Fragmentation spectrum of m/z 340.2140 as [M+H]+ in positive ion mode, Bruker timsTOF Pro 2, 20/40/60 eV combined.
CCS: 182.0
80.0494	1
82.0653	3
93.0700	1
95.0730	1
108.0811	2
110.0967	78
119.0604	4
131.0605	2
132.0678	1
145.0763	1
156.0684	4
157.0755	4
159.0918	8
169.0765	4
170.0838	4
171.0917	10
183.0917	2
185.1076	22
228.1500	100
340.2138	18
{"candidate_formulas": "C16H34FNOS2 (+0.4 ppm), C19H25N5O (+2.4 ppm), C17H30N3O2P (-2.5 ppm), C15H30FNO6 (+3.0 ppm), C16H29N5OS (-7.5 ppm); 21 CHNOPSFCl formulas within 10 ppm", "formula": "C19H25N5O", "groups": "tertiary amine, benzene ring, piperidine, imidazole", "smiles": "CC(C)c1noc(C(C)N2CCC(c3nc4ccccc4[nH]3)CC2)n1"}
